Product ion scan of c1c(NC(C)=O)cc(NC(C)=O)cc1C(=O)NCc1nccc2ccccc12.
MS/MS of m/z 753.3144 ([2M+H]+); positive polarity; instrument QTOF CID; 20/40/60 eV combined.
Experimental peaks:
strong (>30%): 377.161 [C21H21N4O3+]. medium (5-30%): 219.077 [C11H11N2O3+] / 359.150 [C21H19N4O2+]. weak (<5%): 142.065 [C10H8N+].
CCS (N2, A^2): 265.2
